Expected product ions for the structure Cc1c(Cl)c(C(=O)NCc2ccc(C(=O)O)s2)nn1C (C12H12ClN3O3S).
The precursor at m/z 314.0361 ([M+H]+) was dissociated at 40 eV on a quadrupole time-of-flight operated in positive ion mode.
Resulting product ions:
85.011, 5;
97.011, 13;
113.006, 49;
141.001, 100;
157.017, 25
